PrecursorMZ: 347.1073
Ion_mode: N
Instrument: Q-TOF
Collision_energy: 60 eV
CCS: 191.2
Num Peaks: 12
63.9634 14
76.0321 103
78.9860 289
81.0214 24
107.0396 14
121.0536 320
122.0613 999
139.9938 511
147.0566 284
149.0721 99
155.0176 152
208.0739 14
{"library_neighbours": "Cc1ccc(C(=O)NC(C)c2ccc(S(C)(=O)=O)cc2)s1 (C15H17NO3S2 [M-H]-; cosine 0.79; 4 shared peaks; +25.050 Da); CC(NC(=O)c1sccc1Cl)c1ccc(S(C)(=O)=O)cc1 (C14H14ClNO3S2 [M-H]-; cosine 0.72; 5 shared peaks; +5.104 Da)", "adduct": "[M-H]-", "formula": "C17H20N2O4S", "smiles": "COc1c(C)cnc(CNC(=O)c2ccc(S(C)(=O)=O)cc2)c1C"}
